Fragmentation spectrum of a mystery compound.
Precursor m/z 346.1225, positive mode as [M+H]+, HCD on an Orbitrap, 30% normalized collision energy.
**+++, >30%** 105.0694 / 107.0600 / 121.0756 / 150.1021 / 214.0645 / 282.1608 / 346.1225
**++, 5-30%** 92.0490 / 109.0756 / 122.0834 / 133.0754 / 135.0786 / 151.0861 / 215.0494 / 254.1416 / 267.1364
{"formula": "C17H19N3O3S", "smiles": "CC(C(=O)Nc1ccc2c(c1)N(C)S(=O)(=O)N2C)c1ccccc1"}
